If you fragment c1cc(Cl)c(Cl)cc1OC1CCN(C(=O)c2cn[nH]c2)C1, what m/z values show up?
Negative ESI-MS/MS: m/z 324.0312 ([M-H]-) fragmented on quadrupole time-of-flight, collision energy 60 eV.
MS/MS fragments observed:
mzs: [89.0023, 94.0157, 117.0469, 124.9800, 160.9568, 162.0675]
intensities: [5, 5, 3, 94, 100, 11]
